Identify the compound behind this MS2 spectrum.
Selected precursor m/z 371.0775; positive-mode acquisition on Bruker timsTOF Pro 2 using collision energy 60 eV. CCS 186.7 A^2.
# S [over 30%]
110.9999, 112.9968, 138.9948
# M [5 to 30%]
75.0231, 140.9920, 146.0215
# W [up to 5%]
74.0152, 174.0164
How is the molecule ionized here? [M+H]+
Monoisotopic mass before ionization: 370.0696
Precursor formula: C17H15ClF3N2O2+
What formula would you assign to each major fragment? 146.0215 C6H3F3N+, 138.9948 C7H4ClO+, 75.0231 C6H3+, 74.0152 C6H2+
What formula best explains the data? C17H14ClF3N2O2
Index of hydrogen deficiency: 10
Translate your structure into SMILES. O=C(CCCNC(=O)c1ccc(Cl)cc1)Nc1ccc(F)c(F)c1F
Identify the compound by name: 4-[(4-chlorophenyl)formamido]-N-(2,3,4-trifluorophenyl)butanamide
